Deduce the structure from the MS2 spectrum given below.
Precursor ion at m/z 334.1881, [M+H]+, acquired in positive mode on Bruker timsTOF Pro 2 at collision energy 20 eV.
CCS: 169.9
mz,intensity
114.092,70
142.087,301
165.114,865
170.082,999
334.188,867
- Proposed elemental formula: C16H23N5O3
- Substructures: amide, lactam, alcohol, piperazine
- Structure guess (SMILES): O=C(CN1CCCCC(O)C1=O)N1CCN(c2cccnn2)CC1
